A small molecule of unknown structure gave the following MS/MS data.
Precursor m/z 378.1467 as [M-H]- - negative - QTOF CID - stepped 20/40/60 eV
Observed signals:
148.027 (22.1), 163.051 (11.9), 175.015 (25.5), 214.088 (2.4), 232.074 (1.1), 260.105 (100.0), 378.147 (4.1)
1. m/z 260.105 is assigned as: C13H14N3O3-
2. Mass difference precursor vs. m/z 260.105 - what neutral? C8H6O
3. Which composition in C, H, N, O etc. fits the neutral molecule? C21H21N3O4
4. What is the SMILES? Cn1c(=O)oc2cc(NC(=O)C3CCCN3C(=O)Cc3ccccc3)ccc21
